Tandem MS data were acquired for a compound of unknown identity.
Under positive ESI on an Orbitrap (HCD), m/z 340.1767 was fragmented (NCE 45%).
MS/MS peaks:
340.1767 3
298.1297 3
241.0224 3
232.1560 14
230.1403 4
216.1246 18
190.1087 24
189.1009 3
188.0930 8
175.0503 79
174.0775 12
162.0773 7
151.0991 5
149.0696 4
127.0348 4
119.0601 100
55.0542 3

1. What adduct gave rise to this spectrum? [M+H]+
2. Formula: C18H21N5O2
3. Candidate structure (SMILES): c1cnn(C)c1C1CCN(C(=O)c2ccc(-c3cnn(C)c3)o2)CC1
